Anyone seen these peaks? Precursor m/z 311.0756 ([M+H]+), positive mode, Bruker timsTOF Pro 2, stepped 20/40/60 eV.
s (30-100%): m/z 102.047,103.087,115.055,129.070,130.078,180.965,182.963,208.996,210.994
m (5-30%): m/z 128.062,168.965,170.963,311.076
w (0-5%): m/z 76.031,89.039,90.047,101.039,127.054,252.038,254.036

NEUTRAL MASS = 310.0681
FORMULA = C14H19BrN2O
SMILES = CNC(=O)CN(C)CC1(c2ccc(Br)cc2)CC1
